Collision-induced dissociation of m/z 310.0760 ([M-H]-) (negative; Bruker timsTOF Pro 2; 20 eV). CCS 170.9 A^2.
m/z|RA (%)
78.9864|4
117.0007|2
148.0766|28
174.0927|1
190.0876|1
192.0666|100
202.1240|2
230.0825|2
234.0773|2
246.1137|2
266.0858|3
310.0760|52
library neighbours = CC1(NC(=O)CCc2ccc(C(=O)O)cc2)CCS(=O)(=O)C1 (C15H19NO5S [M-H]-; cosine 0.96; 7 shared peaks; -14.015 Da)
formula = C14H17NO5S
fragments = 266.0858 C13H16NO3S-, 192.0666 C10H10NO3-, 148.0766 C9H10NO-, 78.9864 CH3O2S-
groups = carboxylic acid; amide; sulfone; benzene ring
name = 4-{2-[(1,1-dioxo-1lambda6-thiolan-3-yl)carbamoyl]ethyl}benzoic acid
smiles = O=C(CCc1ccc(C(=O)O)cc1)NC1CCS(=O)(=O)C1
